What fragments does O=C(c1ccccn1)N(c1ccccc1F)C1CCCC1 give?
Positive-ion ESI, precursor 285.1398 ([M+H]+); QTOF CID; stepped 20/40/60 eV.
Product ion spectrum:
- BIG PEAKS (> 30 %): 78.035 106.029 199.067 217.078
- MID-SIZE PEAKS (5–30 %): 285.141
CCS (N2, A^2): 163.2
